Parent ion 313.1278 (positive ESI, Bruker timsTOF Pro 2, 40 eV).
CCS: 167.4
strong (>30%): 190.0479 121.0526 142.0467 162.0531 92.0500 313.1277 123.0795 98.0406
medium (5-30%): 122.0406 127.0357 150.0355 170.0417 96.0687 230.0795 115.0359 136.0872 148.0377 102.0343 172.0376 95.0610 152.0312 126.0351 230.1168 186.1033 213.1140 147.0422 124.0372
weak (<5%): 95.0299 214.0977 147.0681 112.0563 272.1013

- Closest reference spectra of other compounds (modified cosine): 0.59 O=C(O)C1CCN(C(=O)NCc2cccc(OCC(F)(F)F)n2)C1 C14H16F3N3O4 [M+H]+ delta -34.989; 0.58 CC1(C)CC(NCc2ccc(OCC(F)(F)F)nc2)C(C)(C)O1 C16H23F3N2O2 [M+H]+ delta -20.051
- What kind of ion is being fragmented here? [M+H]+
- Mass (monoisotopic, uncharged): 312.1198
- Formulas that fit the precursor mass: C11H25ClN4S2 (-1.3 ppm), C14H15F3N4O (+2.3 ppm), C16H21FO3S (+3.1 ppm), C16H16N4O3 (-5.5 ppm), C14H21ClN4S (+9.5 ppm); 42 CHNOPSFCl formulas within 10 ppm
- Which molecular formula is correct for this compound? C14H15F3N4O
- Which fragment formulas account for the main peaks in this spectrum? 190.0479 C8H7F3NO+; 162.0531 C7H7F3N+; 150.0355 C8H5FNO+; 142.0467 C7H6F2N+; 92.0500 C6H6N+
- Translate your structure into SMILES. Cc1cc(C)nc(NCc2ccnc(OCC(F)(F)F)c2)n1
